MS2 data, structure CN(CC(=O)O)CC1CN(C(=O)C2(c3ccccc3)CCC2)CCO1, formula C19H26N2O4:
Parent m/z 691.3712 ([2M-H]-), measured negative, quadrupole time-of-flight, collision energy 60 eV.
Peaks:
>30%: 345.183 [C19H25N2O4-]; 218.119 [C13H16NO2-]
5-30%: 317.152 [C17H21N2O4-]
<5%: 131.084 [C5H11N2O2-]; 131.087 [C10H11-]; 86.023
